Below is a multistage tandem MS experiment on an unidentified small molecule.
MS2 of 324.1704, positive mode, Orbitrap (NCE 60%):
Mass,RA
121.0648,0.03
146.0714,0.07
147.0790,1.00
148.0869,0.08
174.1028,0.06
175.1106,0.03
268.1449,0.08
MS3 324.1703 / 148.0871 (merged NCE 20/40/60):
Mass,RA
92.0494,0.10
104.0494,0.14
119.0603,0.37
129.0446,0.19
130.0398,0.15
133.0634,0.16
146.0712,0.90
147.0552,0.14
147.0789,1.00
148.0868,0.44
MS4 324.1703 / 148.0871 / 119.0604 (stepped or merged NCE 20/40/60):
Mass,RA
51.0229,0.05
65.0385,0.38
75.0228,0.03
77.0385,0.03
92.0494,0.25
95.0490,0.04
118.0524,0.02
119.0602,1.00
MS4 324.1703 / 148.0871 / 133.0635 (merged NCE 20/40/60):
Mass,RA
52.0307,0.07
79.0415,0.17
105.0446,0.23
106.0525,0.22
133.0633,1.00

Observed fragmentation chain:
C19H22N3O2+, minus C11H12O2 gives C8H10N3+, minus CH3N gives C7H7N2+
C19H22N3O2+, minus C11H12O2 gives C8H10N3+, minus CH3 gives C7H7N3+
Adduct: [M+H]+
Formula: C19H21N3O2
Smiles: CCC(=O)N=c1n(C)c2ccccc2n1CCOc1ccccc1
